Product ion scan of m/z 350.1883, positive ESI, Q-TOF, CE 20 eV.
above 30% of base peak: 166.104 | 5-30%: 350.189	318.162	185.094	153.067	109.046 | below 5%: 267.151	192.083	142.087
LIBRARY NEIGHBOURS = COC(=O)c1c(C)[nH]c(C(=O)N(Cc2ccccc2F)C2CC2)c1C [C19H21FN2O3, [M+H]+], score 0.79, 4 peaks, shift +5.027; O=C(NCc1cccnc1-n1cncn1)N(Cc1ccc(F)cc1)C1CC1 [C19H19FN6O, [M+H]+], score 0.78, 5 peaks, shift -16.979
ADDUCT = [M+H]+
CANDIDATE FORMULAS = C13H28ClN7S (-1.5 ppm), C18H24FN3O3 (+2.4 ppm), C10H23N9O5 (-3.4 ppm), C16H24ClN7 (+8.2 ppm); 39 CHNOPSFCl formulas within 10 ppm
FORMULA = C18H24FN3O3
FRAGMENTS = 318.162 C17H21FN3O2+; 185.094 C8H13N2O3+; 166.104 C10H13FN+; 109.046 C7H6F+
NEUTRAL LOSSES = CH4O (methanol) to 318.162
SMILES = COC(=O)N1CCCC(NC(=O)N(Cc2ccccc2F)C2CC2)C1
